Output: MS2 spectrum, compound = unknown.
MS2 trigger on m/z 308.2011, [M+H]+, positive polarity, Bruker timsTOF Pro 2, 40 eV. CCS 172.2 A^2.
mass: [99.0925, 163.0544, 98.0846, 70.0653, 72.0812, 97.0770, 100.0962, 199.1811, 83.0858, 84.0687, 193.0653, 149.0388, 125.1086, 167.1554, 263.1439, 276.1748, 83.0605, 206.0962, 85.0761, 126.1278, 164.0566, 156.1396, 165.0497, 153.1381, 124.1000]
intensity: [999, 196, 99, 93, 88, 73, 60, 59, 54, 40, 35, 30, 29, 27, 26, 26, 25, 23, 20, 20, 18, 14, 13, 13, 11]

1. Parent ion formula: C13H30N3O3S+
2. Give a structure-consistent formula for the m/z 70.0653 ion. C4H8N+
3. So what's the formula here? C13H29N3O3S
4. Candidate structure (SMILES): COCC(CN1CCN(S(=O)(=O)N(C)C)CC1)C(C)C
